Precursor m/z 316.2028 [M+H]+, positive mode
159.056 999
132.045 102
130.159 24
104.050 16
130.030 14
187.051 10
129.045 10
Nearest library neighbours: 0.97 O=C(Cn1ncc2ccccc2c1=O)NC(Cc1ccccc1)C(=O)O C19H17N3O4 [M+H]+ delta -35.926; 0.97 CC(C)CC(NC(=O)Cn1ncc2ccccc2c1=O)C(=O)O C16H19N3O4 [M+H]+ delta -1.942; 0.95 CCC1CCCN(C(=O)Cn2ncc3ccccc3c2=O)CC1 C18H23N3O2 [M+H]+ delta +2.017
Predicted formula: C18H25N3O2
Main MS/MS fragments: 159.056 C9H7N2O+
Which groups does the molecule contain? amide, benzene ring
Structure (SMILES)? CC(C)CN(CC(C)C)C(=O)Cn1ncc2ccccc2c1=O
Instrument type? Bruker timsTOF Pro 2
CE: 40 eV
Collision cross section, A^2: 174.3
